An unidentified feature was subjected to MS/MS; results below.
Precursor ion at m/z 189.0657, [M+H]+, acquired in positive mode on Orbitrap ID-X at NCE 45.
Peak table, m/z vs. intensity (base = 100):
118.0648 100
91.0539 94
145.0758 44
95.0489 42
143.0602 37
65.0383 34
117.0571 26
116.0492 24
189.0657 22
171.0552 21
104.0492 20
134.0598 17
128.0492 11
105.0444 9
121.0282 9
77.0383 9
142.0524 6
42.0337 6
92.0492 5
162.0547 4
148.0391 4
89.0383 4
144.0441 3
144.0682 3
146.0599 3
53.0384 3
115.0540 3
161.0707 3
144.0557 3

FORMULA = C10H8N2O2
GROUPS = carboxylic acid, benzene ring, pyrazole
SMILES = O=C(O)c1cccc(-n2cccn2)c1
NAME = 3-(1H-pyrazol-1-yl)benzoic acid
